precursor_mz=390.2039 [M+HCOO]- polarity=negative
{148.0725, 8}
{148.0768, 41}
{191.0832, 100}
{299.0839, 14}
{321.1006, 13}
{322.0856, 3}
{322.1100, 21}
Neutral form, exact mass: 345.2052. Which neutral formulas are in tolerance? C12H27N9OS (-0.7 ppm), C19H27N3O3 (+1.3 ppm), C15H31F3NO2P (+3.6 ppm), C13H29F2N3O5 (-5.3 ppm), C19H30ClF2N (+6.4 ppm); 27 CHNOPSFCl formulas within 10 ppm. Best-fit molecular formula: C19H27N3O3. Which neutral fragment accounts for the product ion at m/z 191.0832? C10H17NO3. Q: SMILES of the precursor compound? O=C(NCCC(=O)N1CCCCCC1)NC1CCOc2ccccc21. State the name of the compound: 1-[3-(azepan-1-yl)-3-oxopropyl]-3-(3,4-dihydro-2H-1-benzopyran-4-yl)urea. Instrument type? Bruker timsTOF Pro 2. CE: 20 eV. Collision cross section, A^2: 192.6.
